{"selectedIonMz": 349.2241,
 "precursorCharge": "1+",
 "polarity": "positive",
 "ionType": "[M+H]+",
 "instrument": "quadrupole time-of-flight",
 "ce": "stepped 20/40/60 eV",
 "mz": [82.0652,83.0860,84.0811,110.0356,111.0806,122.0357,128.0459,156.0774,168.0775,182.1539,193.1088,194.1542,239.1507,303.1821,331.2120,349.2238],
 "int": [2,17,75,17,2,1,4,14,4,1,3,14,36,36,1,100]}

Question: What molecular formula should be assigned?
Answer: C18H28N4O3
Question: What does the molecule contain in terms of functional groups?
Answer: ester; amide; piperidine; pyrazole
Question: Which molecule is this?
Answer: ethyl 2-[1-(2-cyclopentylacetyl)piperidin-4-yl]-3-imino-2,3-dihydro-1H-pyrazole-4-carboxylate
Question: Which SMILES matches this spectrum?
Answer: CCOC(=O)c1c[nH]n(C2CCN(C(=O)CC3CCCC3)CC2)c1=N
